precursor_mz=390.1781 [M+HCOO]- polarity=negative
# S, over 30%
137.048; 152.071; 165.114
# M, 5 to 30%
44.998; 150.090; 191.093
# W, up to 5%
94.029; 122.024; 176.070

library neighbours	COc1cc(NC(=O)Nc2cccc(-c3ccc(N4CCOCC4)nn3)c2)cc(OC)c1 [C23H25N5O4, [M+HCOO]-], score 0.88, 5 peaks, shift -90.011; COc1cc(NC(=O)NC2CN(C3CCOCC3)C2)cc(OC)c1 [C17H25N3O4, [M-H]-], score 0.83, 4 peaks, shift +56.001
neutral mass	345.1801
candidate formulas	C17H23N5O3 (-0.6 ppm), C9H25ClFN9O2 (-1.4 ppm), C11H24N9O2P (+2.4 ppm), C17H26ClF2N3 (+4.5 ppm); 18 CHNOPSFCl formulas within 5 ppm
formula	C17H23N5O3
smiles	COc1cc(NC(=O)Nc2c(C)nc(N(C)C)nc2C)cc(OC)c1
instrument	Orbitrap ID-X
collision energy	NCE 60
